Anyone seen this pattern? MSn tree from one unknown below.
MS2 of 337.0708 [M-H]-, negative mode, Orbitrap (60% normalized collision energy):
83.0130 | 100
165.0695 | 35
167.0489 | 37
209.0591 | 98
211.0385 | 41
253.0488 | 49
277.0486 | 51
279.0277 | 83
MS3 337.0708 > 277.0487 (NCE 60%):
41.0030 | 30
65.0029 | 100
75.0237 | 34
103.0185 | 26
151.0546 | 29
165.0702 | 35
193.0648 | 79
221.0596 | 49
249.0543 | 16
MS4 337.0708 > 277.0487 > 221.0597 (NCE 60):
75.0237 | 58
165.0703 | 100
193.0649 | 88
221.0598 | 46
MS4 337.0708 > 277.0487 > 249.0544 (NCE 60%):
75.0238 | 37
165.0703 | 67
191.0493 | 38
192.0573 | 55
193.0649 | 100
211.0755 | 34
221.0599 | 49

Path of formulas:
C19H13O6- -(C2H4O2)-> C17H9O4- -(C2O2)-> C15H9O2-
C19H13O6- -(C2H4O2)-> C17H9O4- -(CO)-> C16H9O3-
Q: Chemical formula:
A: C19H14O6
Q: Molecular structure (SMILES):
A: c1(-c2ccccc2)cc(=O)oc2c(C(C)=O)c(O)c(C(C)=O)c(O)c12
Q: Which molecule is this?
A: 6,8-diacetyl-5,7-dihydroxy-4-phenyl-2H-chromen-2-one
